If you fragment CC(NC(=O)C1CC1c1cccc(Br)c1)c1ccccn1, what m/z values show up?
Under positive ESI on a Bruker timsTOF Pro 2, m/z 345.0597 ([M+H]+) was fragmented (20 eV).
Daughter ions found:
[106.0654, 84]
[123.0920, 98]
[144.0573, 31]
[222.9749, 5]
[240.0022, 2]
[327.0491, 10]
[345.0608, 100]
CCS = 180.8
